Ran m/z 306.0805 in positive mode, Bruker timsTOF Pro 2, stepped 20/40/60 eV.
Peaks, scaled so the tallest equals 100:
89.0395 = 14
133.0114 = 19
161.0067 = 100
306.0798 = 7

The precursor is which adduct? [M+H]+. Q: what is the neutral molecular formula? C15H15NO4S. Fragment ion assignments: 161.0067 C9H5OS+; 133.0114 C8H5S+. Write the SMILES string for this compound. COC1(C(=O)O)CCN(C(=O)c2csc3ccccc23)C1.
